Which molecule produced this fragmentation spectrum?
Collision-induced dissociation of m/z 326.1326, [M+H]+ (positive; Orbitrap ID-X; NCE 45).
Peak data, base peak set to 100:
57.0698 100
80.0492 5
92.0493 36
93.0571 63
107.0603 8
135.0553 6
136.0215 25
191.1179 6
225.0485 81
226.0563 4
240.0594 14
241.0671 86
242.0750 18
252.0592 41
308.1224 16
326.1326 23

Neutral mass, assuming [M+H]+: 326.1326 - 1.0073 = 325.1253 Da.
Only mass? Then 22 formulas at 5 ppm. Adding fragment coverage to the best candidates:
C18H19N3OS +1.4 ppm, 100%
C10H15N9O4 +1.9 ppm, 94%
C8H17F2N9OS +2.6 ppm, 82%
C10H23N5O3S2 +3.4 ppm, 84%
The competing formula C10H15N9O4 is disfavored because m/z 136.0215, explained by C18H19N3OS as C7H6NS+, is not a subformula ion of it.
The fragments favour C18H19N3OS (+1.4 ppm; RDBE 11).
MS2 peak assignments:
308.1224 C18H18N3S+, loss of water (H2O)
252.0592 C14H10N3S+, loss of C4H10O
242.0750 C13H12N3S+, loss of C5H8O
240.0594 C13H10N3S+, loss of C5H10O
225.0485 C13H9N2S+, loss of C5H11NO
136.0215 C7H6NS+, loss of C11H14N2O
93.0571 C6H7N+, loss of C12H13N2OS
92.0493 C6H6N+, loss of C12H14N2OS
57.0698 C4H9+, loss of C14H11N3OS; butyl cation
Fragment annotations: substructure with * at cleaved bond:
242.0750 *N(Cc1ccccn1)c1nc2ccccc2s1
240.0594 *N(Cc1ccccn1)c1nc2ccccc2s1
136.0215 *c1nc2ccccc2s1
93.0571 *Cc1ccccn1
The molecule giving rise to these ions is C(c1ccccn1)N(C(=O)C(C)(C)C)c1nc2ccccc2s1 (C18H19N3OS).
